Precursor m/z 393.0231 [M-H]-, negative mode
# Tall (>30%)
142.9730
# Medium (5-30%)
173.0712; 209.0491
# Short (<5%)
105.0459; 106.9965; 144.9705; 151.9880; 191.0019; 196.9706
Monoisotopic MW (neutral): 394.0310. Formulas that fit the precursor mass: C18H16Cl2N2O2S (-1.5 ppm), C19H11ClN4O2S (+3.2 ppm), C10H16ClF5O6S (+7.0 ppm), C14H16Cl2N2O7 (-7.8 ppm), C10H9F6N4O4P (+9.7 ppm); 240 CHNOPSFCl formulas within 10 ppm. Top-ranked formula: C18H16Cl2N2O2S. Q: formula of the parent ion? C18H15Cl2N2O2S-. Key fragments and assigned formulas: 209.0491 C10H10ClN2O-; 173.0712 C10H9N2O-; 142.9730 C6H4ClS-. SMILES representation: O=C(CSc1ccccc1Cl)Nc1cc(N2CCCC2=O)ccc1Cl. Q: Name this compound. N-[2-chloro-5-(2-oxopyrrolidin-1-yl)phenyl]-2-[(2-chlorophenyl)sulfanyl]acetamide. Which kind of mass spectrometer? Bruker timsTOF Pro 2. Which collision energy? 60 eV. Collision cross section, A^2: 194.4.
